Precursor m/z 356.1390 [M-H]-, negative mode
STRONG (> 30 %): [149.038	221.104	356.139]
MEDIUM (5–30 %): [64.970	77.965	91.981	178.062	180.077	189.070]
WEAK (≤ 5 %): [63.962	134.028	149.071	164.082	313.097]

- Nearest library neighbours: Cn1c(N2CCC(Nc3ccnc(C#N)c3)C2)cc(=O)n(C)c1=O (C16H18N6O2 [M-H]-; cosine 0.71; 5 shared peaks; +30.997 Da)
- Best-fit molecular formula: C14H23N5O4S
- Predicted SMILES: Cn1c(N2CCC(NS(=O)(=O)N3CCCC3)C2)cc(=O)n(C)c1=O
- Instrument: Orbitrap ID-X
- Energy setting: 30% (normalized)
